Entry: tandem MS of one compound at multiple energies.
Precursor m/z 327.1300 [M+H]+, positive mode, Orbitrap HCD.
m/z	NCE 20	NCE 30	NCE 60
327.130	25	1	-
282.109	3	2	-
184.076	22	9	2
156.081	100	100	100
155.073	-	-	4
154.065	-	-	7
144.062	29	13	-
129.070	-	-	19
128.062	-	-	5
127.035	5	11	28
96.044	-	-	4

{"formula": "C19H16F2N2O", "name": "N-[(2,5-DIFLUOROPHENYL)METHYL]-2-(1-PHENYL-1H-PYRROL-2-YL)ACETAMIDE", "smiles": "O=C(Cc1cccn1-c1ccccc1)NCc1cc(F)ccc1F"}
